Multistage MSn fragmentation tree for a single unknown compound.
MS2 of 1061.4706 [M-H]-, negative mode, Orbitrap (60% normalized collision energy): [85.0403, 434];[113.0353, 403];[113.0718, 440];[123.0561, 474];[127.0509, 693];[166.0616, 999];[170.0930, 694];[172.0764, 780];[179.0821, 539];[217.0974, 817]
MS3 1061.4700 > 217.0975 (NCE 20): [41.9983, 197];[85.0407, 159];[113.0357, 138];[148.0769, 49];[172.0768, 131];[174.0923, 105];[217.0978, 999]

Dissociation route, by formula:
C54H65N10O13- -(C42H52N8O11)-> C12H13N2O2-
Formula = C54H66N10O13
Smiles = CC(NC(=O)C(Cc1ccccc1)NC(=O)C(CCC(N)=O)NC(=O)CNC(=O)C1CCCN1C(=O)C(Cc1ccccc1)NC(=O)C(N)Cc1ccc(O)cc1)C(=O)NC(Cc1ccccc1)C(=O)NC(CO)C(=O)O
Name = chemerin C-terminal peptide
